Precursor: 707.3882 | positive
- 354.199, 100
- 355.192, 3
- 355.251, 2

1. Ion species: [2M+H]+
2. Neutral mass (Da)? 353.1903
3. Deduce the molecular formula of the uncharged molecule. C21H24FN3O
4. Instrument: Bruker timsTOF Pro 2
5. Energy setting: 20 eV
6. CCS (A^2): 276.5
